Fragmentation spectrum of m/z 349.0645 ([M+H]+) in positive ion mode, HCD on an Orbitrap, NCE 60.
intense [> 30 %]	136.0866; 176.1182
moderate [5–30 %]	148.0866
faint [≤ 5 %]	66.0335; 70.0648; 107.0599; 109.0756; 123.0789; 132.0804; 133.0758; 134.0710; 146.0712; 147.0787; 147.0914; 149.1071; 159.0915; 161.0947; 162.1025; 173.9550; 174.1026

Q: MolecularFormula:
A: C15H17BrN4O
Q: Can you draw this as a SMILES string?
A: c1(N2CCC(Oc3ccncc3Br)C2)ncnc(C)c1C
